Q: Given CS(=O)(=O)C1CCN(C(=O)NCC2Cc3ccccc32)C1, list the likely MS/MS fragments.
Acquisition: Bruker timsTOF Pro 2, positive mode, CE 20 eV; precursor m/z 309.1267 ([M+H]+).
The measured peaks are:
117.0703 / 0.11 (C9H9+) | 133.0324 / 0.03 (C5H9O2S+) | 150.0586 / 1.00 (C5H12NO2S+) | 160.0759 / 0.02 (C10H10NO+) | 176.0380 / 0.71 (C6H10NO3S+) | 193.0645 / 0.03 (C6H13N2O3S+) | 205.0644 / 0.07 (C7H13N2O3S+) | 309.1273 / 0.39 (C15H21N2O3S+)
Collision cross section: 166.6
